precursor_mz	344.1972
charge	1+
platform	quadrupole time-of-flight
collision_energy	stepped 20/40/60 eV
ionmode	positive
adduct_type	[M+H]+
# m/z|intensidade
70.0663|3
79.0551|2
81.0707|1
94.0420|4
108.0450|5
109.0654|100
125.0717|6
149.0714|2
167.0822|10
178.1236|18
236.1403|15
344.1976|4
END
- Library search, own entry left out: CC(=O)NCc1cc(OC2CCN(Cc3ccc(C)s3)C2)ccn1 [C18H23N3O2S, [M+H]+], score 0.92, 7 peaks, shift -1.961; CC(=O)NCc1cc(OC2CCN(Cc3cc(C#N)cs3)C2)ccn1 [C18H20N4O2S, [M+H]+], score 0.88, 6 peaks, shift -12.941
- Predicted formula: C19H25N3O3
- Assign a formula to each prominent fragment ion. 236.1403 C12H18N3O2+, 178.1236 C11H16NO+, 167.0822 C8H11N2O2+, 125.0717 C6H9N2O+, 109.0654 C7H9O+
- Compound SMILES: CCc1ccc(CN2CCC(Oc3ccnc(CNC(C)=O)c3)C2)o1
